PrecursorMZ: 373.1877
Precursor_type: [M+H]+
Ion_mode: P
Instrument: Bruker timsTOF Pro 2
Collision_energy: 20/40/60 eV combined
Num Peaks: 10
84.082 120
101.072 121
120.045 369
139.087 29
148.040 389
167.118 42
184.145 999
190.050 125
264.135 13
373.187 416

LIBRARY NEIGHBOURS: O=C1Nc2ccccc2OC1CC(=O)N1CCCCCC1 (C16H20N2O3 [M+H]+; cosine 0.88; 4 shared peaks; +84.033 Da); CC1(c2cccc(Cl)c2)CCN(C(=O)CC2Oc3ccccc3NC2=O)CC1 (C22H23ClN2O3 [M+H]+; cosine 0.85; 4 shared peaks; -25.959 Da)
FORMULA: C19H24N4O4
DIAGNOSTIC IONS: 84.082 = tetrahydropyridinium (piperidine type)
SMILES: O=C1Nc2ccccc2OC1CC(=O)N1CCC(N2CCCNC2=O)CC1
